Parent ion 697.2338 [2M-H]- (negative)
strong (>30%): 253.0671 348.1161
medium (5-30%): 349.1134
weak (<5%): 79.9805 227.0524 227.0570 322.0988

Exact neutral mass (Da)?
349.1209
Formula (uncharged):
C15H19N5O3S
Sum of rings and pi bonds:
9
Structural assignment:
Cc1cc(C(=O)N2CCn3c(C)nnc3C2)cc(S(N)(=O)=O)c1C
Instrument:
Bruker timsTOF Pro 2
CE:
60 eV
CCS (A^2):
248.8
